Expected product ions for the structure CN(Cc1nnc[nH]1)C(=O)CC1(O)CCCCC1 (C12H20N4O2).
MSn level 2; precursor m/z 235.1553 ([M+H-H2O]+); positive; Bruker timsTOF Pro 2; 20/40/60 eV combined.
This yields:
113.083, 999 [C4H9N4+] | 95.086, 336 [C7H11+] | 70.041, 177 [C2H4N3+] | 123.081, 151 [C8H11O+] | 235.156, 76 [C12H19N4O+] | 82.041, 42 [C3H4N3+] | 93.070, 31 [C7H9+]
